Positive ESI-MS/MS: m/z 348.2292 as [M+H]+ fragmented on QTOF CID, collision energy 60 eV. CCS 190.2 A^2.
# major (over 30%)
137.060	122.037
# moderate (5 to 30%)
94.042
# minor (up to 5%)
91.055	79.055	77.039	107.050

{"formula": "C19H29N3O3", "smiles": "COc1ccc(CN2CCN(C(=O)NC3CCCCC3)CC2)cc1O", "name": "N-cyclohexyl-4-[(3-hydroxy-4-methoxyphenyl)methyl]piperazine-1-carboxamide"}
